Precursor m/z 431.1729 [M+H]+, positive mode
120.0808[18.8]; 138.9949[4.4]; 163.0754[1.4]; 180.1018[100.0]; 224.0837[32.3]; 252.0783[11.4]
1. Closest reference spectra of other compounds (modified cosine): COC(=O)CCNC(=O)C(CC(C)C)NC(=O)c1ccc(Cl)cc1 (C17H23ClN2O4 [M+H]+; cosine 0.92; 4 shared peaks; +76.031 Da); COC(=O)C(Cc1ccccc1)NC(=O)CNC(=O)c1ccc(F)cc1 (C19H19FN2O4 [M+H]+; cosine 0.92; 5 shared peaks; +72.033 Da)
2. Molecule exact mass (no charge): 430.1659
3. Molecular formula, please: C23H27ClN2O4
4. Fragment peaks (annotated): 224.0837 C12H15ClNO+, 180.1018 C10H14NO2+, 120.0808 C8H10N+
5. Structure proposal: COC(=O)C(Cc1ccccc1)NC(=O)C(CC(C)C)NC(=O)c1ccc(Cl)cc1
6. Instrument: Orbitrap ID-X
7. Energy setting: NCE 20
